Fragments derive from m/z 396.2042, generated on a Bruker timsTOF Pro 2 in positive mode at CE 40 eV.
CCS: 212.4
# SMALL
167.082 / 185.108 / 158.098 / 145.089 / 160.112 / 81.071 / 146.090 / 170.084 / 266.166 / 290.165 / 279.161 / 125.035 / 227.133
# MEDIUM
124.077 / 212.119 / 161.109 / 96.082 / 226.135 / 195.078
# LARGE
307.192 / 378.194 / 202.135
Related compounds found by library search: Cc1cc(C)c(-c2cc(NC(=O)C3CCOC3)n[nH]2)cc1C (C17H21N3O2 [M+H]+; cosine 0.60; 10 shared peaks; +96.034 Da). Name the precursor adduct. [M+H]+. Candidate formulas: C21H25N5O3 (+3.0 ppm), C26H25N3O (-7.2 ppm), C11H26ClF4N9 (+8.5 ppm), C20H30ClF4N (-8.5 ppm), C13H24F3N9O2 (-9.1 ppm); 61 CHNOPSFCl formulas within 10 ppm. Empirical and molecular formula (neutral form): C21H25N5O3. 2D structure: Cc1cc(C)cc(-n2nc(NC(=O)C3CCC4(CC3)NC(=O)NC4=O)cc2C)c1.
